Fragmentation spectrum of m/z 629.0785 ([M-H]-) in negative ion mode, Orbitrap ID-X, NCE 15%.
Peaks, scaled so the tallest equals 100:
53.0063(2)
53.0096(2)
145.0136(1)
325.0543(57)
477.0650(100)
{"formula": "C28H22O17", "smiles": "O=C(O)C1=CC(O)C(O)C(OC(=O)c2cc(O)c(O)c(OC(=O)c3cc(O)c(O)c(OC(=O)c4cc(O)c(O)c(O)c4)c3)c2)C1"}
